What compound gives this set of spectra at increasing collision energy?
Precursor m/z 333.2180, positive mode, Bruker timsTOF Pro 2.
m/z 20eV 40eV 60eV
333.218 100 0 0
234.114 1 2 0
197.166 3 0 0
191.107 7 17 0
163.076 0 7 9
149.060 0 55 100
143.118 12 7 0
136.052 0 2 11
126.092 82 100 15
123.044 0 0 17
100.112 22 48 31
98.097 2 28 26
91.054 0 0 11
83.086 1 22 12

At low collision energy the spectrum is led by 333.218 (C19H29N2O3+); at high energy, 149.060 (C9H9O2+) takes over.
1. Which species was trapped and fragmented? [M+H]+
2. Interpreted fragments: 191.107 C12H15O2+, 149.060 C9H9O2+, 143.118 C7H15N2O+, 136.052 C8H8O2+, 126.092 C7H12NO+, 123.044 C7H7O2+, 100.112 C6H14N+, 98.097 C6H12N+
3. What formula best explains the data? C19H28N2O3
4. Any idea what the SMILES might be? CC1CCCCN1C(=O)NCC(C)(C)c1ccc2c(c1)OCCO2
